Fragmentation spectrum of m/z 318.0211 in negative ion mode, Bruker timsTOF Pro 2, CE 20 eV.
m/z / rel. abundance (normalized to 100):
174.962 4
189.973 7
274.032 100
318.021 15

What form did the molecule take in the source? [M-H]-
Formulas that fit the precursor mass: C12H14ClNO5S (+0.8 ppm), C10H13N3O5S2 (-4.0 ppm), C12H15FNO2PS2 (+5.6 ppm), C10H11ClFN5O2S (-7.0 ppm); 82 CHNOPSFCl formulas within 10 ppm
From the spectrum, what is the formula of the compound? C12H14ClNO5S
What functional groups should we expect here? carboxylic acid; methoxy; sulfonamide; benzene ring; pyrrolidine; aryl chloride
What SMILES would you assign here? COC1(C(=O)O)CCN(S(=O)(=O)c2cccc(Cl)c2)C1
Library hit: 1-(3-chlorobenzenesulfonyl)-3-methoxypyrrolidine-3-carboxylic acid
